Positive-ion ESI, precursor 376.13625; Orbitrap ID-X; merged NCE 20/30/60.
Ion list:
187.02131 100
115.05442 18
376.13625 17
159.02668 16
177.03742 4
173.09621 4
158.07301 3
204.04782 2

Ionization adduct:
[M+H-H2O]+
Proposed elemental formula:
C23H23NO3S
SMILES:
COc1ccc2c(c1)CCCC2(O)CNC(=O)c1ccc(-c2ccsc2)cc1
